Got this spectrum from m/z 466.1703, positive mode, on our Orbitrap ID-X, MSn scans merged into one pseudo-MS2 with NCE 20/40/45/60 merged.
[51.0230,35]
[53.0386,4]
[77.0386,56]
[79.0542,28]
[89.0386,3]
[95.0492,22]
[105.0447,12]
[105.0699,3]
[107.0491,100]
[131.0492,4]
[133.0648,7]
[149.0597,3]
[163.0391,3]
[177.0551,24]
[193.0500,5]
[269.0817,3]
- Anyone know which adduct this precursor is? [M+NH4]+
- Molecular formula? C22H24O10
- Annotate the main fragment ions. 193.0500 C10H9O4+; 177.0551 C10H9O3+; 133.0648 C9H9O+; 107.0491 C7H7O+; 95.0492 C6H7O+; 79.0542 C6H7+; 77.0386 C6H5+; 51.0230 C4H3+
- Class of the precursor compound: Carbohydrates and carbohydrate conjugates
- Pathway/superclass/class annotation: Shikimates and Phenylpropanoids > Phenylpropanoids (C6-C3) > Cinnamic acids and derivatives
- Compound: populoside
- Putative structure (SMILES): O=C(C=Cc1ccc(O)c(O)c1)OCc1ccccc1OC1OC(CO)C(O)C(O)C1O
- Organism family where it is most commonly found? Salicaceae
